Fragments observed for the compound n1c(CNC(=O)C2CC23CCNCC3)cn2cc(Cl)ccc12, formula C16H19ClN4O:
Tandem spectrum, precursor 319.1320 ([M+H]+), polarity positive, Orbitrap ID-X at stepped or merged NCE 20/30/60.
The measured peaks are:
81.0696  271 = C6H9+; 109.0647  127 = C7H9O+; 138.0913  196 = C8H12NO+; 165.0215  1000 = C8H6ClN2+; 182.0480  616 = C8H9ClN3+; 290.1056  198 = C15H17ClN3O+; 319.1318  600 = C16H20ClN4O+
